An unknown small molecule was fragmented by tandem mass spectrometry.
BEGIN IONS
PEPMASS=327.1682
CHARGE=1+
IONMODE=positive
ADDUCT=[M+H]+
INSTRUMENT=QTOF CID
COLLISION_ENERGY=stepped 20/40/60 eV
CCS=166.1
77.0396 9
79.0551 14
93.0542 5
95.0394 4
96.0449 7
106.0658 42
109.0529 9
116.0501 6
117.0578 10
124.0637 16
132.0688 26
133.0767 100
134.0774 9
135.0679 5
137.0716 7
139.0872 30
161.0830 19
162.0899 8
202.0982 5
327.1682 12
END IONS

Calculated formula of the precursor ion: C15H19N8O+
If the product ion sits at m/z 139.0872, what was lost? C8H8N6
Assigned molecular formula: C15H18N8O
Hydrogen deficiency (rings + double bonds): 11
Best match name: N,N-dimethyl-3-[(1-{[1,2,3,4]tetrazolo[1,5-b]pyridazin-6-yl}pyrrolidin-3-yl)oxy]pyridin-2-amine
Annotation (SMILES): CN(C)c1ncccc1OC1CCN(c2ccc3nnnn3n2)C1
